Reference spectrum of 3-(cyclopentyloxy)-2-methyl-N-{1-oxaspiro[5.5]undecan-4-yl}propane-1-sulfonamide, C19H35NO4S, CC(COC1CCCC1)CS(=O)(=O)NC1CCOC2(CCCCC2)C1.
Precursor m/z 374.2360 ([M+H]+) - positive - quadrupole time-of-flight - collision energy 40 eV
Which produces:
STRONG [>30%]: 135.1175 [C10H15+], 137.0272 [C4H9O3S+], 93.0704 [C7H9+], 107.0861 [C8H11+], 109.1020 [C8H13+], 136.0434 [C4H10NO2S+], 153.1281 [C10H17O+], 79.0548 [C6H7+], 81.0705 [C6H9+]
MEDIUM [5-30%]: 67.0547 [C5H7+], 74.0607 [C3H8NO+], 71.0498 [C4H7O+]
Ion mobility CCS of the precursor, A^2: 195.9
